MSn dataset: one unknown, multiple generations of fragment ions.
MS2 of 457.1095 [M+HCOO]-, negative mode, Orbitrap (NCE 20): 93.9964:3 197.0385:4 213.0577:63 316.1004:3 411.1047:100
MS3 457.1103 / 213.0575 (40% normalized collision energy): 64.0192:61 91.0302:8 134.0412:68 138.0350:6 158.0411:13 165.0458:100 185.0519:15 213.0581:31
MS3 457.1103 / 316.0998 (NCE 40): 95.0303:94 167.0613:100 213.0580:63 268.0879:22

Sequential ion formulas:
C20H18FN6O4S-, minus C2H7NO4S gives C18H11FN5-
{"formula": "C19H17FN6O2S", "smiles": "CNS(=O)(=O)c1ccc(CNc2ccc3nnc(-c4ccccc4F)n3n2)cc1"}
